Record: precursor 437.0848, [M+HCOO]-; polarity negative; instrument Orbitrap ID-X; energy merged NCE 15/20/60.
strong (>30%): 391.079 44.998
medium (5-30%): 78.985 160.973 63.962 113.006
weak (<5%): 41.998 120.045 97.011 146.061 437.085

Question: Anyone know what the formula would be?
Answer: C18H20N2O4S2
Question: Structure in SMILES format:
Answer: CS(=O)(=O)c1csc(C(=O)N2CCC(NC(=O)c3ccccc3)CC2)c1
